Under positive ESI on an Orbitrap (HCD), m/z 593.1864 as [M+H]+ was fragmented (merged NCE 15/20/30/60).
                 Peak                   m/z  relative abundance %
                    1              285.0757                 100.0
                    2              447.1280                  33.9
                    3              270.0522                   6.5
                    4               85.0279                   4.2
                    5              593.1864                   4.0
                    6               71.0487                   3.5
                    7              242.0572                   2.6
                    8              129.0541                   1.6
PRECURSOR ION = C28H33O14+
FORMULA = C28H32O14
RDBE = 13
NP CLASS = Shikimates and Phenylpropanoids > Flavonoids
NAME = Linarin
SMILES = COc1ccc(-c2cc(=O)c3c(O)cc(OC4OC(COC5OC(C)C(O)C(O)C5O)C(O)C(O)C4O)cc3o2)cc1
REPORTED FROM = Buddleja officinalis, Cirsium japonicum, Chrysanthemum x morifolium, Buddleja globosa, among others
